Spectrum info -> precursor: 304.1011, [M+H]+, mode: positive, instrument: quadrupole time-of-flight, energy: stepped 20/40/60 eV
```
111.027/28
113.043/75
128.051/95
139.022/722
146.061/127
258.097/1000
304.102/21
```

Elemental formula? C16H17NO3S
Write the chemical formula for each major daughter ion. 258.097 C15H16NOS+; 146.061 C9H8NO+; 139.022 C7H7OS+; 128.051 C9H6N+; 113.043 C6H9S+
Top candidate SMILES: Cc1cc(C(=O)Nc2cccc(C(C)C(=O)O)c2)sc1C
